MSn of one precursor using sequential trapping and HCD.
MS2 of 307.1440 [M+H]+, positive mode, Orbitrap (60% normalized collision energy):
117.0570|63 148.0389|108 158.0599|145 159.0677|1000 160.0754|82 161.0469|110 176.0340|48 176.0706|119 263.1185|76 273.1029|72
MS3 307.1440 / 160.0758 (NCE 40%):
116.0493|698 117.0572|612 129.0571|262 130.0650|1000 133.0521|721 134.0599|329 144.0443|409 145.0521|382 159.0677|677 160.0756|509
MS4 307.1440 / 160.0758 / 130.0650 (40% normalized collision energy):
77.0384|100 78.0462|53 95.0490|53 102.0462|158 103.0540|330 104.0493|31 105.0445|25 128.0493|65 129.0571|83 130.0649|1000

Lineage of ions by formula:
C19H19N2O2+, minus C9H9NO gives C10H10NO+, minus CH2O gives C9H8N+
{"formula": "C19H18N2O2", "name": "N-(2-ethylphenyl)-6-methoxyquinoline-4-carboxamide", "smiles": "c1c(OC)ccc2nccc(C(=O)Nc3ccccc3CC)c12"}
